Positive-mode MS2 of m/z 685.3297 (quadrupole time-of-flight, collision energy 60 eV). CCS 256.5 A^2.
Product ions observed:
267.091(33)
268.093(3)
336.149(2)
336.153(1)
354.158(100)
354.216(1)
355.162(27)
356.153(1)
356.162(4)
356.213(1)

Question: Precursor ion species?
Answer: [2M+Na]+
Question: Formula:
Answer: C18H22FN3O2
Question: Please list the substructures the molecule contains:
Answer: amide; alcohol; benzene ring; pyridine; piperidine; aryl fluoride
Question: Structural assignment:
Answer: c1cc2ccc(F)cc2c(N2CCCC(O)(CC(=O)N(C)C)C2)n1
